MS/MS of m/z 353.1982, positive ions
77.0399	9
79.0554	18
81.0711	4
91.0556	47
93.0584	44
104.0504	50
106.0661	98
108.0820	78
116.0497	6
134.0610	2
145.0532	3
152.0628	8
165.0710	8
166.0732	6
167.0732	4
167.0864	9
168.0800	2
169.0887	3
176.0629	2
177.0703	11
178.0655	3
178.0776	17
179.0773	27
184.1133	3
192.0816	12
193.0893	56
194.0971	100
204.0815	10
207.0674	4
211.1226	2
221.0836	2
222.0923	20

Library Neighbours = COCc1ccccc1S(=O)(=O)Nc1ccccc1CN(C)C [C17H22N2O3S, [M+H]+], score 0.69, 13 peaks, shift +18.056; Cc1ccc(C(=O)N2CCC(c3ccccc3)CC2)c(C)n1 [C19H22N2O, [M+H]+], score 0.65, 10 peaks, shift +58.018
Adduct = [M+H]+
Formula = C20H24N4O2
Fragments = 222.0923 C15H12NO+, 194.0971 C14H12N+, 193.0893 C14H11N+, 108.0820 C7H10N+, 106.0661 C7H8N+, 104.0504 C7H6N+, 93.0584 C6H7N+, 91.0556 C7H7+
Diagnostic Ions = 91.0556 = benzyl/tropylium; 77.0399 = phenyl
Groups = amide; primary amine; tertiary amine; benzene ring; pyrrolidine
Smiles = NC(=O)C1CCCN1Cc1cccc(NC(=O)C(N)c2ccccc2)c1
Instrument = Bruker timsTOF Pro 2
Collision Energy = 60 eV
Ccs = 185.5
